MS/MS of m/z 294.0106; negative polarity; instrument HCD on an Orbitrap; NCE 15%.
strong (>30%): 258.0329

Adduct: [M+Cl]-
Exact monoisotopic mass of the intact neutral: 259.0411
Formula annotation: C11H11ClFNO3
Calculated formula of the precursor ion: C11H11Cl2FNO3-
Which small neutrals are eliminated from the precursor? ClH (hydrogen chloride) to 258.0329
Structure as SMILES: Cc1cc(C(=O)NC(C)C(=O)O)c(Cl)cc1F
